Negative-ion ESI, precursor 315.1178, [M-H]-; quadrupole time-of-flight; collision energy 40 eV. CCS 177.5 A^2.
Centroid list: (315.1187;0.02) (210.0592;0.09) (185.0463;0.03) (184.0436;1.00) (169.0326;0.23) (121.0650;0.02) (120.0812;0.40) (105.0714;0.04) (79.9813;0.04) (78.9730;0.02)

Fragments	210.0592 C10H12NO2S-, 184.0436 C8H10NO2S-, 169.0326 C8H9O2S-, 120.0812 C8H10N-, 79.9813 H2NO2S-
Formula	C17H20N2O2S
Groups	sulfonamide; benzene ring; pyridine
Smiles	CCc1cccc(S(=O)(=O)NC2CCc3ncccc3C2)c1
